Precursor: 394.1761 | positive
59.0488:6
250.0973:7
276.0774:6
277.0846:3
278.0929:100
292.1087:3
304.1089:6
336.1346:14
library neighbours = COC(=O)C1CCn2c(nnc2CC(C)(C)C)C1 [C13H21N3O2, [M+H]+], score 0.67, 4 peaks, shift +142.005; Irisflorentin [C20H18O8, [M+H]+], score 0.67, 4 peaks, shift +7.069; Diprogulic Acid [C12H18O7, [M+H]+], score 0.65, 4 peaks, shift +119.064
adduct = [M+H]+
formula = C22H23N3O4
class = Organoheterocyclic compounds > Diazanaphthalenes > Benzodiazines
name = Erlotinib
smiles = C#Cc1cccc(Nc2ncnc3cc(OCCOC)c(OCCOC)cc23)c1
instrument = Orbitrap ID-X
collision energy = NCE 45
